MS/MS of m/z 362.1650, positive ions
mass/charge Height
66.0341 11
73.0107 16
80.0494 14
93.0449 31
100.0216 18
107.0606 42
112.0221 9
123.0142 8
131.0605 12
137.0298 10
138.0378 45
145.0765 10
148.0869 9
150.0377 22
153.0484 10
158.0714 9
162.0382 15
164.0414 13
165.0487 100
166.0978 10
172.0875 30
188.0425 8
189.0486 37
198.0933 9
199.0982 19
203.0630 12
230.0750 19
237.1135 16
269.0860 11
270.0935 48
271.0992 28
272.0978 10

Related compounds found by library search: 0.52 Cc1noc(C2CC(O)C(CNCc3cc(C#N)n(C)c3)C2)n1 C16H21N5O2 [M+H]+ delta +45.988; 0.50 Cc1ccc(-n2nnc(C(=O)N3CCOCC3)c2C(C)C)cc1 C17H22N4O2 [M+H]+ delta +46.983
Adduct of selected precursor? [M+H]+
If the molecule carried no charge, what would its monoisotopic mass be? 361.1572
Possible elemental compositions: C17H23N5O2S (+1.3 ppm), C11H26Cl2FN7O (+4.8 ppm), C12H21ClFN9O (+9.9 ppm); 68 CHNOPSFCl formulas within 10 ppm
Proposed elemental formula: C17H23N5O2S
Can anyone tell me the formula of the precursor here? C17H24N5O2S+
Structural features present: amide; methoxy; pyrrolidine; thiazole; pyrimidine
Give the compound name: N-{1-[2-(methoxymethyl)-6-methylpyrimidin-4-yl]-3-(4-methyl-1,3-thiazol-2-yl)pyrrolidin-3-yl}acetamide
Give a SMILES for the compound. Cc1cc(N2CCC(NC(C)=O)(c3nc(C)cs3)C2)nc(COC)n1
Which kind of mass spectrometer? Bruker timsTOF Pro 2
Energy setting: 60 eV
Collision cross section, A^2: 191.0
